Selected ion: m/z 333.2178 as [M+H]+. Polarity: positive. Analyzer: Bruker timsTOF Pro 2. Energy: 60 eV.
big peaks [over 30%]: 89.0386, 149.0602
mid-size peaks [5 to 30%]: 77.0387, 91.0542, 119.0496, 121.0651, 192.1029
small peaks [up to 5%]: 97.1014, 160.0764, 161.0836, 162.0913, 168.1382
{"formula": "C19H28N2O3", "smiles": "COCc1cccc(C(=O)NCCNC(=O)CC2CCCCC2)c1"}
